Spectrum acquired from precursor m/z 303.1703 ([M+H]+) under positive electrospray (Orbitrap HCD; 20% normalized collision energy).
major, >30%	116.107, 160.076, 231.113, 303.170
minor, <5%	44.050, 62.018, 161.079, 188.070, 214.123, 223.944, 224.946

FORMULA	C17H22N2O3
FRAGMENTS	231.113 C13H15N2O2+; 160.076 C10H10NO+; 116.107 C6H14NO+
GROUPS	amide, methoxy, benzene ring, indole, morpholine
SMILES	COc1cccc2[nH]cc(CC(=O)N3CCOCC3(C)C)c12
